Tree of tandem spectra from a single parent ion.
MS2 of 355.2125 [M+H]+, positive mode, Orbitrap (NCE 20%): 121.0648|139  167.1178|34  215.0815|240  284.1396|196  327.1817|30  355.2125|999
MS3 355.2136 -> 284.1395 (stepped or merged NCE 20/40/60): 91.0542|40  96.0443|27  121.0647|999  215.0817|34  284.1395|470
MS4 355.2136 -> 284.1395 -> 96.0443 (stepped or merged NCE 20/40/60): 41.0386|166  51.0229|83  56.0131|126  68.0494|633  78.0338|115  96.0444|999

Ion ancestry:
C20H27N4O2+ -(C4H9N)-> C16H18N3O2+ -(C11H12N2O)-> C5H6NO+
Formula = C20H26N4O2
Smiles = COc1ccc(Cn2cc(C(=O)N3CCC(N4CCCC4)C3)cn2)cc1
